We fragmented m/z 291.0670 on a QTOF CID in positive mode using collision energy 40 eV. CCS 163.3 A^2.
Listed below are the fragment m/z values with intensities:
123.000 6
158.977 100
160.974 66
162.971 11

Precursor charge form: [M+H]+. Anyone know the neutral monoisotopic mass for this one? 290.0589. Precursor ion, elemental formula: C12H17Cl2N2O2+. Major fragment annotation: 158.977 C7H5Cl2+; 123.000 C7H4Cl+. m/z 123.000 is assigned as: C7H4Cl+. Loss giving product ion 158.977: C5H12N2O2. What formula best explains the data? C12H16Cl2N2O2. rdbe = 5. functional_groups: amide, methoxy, tertiary amine, benzene ring, aryl chloride. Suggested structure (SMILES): COCCN(CC(N)=O)Cc1ccc(Cl)c(Cl)c1.
